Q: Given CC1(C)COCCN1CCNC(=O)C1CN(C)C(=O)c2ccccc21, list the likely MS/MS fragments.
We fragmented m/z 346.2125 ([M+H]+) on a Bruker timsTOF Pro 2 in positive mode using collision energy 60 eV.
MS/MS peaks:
70.065 3 C4H8N+
89.039 27 C7H5+
91.054 6 C7H7+
115.055 4 C9H7+
116.049 8 C8H6N+
117.034 18 C8H5O+
119.050 5 C8H7O+
131.050 11 C9H7O+
132.045 14 C8H6NO+
133.066 3 C9H9O+
142.065 7 C10H8N+
144.044 10 C9H6NO+
145.029 55 C9H5O2+
160.076 24 C10H10NO+
188.071 100 C11H10NO2+
